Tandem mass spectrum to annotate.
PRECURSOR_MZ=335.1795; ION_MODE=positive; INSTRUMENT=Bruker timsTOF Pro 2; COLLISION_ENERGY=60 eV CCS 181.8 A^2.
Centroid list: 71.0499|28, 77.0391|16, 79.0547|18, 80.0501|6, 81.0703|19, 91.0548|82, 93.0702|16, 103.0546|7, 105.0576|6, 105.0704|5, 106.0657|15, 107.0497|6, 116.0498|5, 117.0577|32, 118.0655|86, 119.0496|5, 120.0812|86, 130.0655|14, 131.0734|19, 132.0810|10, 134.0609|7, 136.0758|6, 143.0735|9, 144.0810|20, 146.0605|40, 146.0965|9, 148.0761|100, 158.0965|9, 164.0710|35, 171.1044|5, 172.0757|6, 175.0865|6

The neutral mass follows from [M+H]+ as 335.1795 - 1.0073 = 334.1722 Da.
Mass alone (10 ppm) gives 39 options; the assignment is C18H26N2O2S, error +2.2 ppm, RDBE 7.
My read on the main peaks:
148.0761 C9H10NO+, loss of C9H17NOS
146.0605 C9H8NO+, loss of C9H19NOS
120.0812 C8H10N+, loss of C10H17NO2S
118.0655 C8H8N+, loss of C10H19NO2S
117.0577 C8H7N+, loss of C10H20NO2S
91.0548 C7H7+, loss of C11H20N2O2S
71.0499 C4H7O+, loss of C14H20N2OS
Substructures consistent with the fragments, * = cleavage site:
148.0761 *CNc1cc(C(*)=O)ccc1C
146.0605 *CNc1cc(C(*)=O)ccc1C
120.0812 *CNc1cc(*)ccc1C
118.0655 *CNc1cc(*)ccc1C
Answer: C18H26N2O2S, c1(C)ccc(C(=O)N2CCSCC2)cc1NCCC1CCCO1
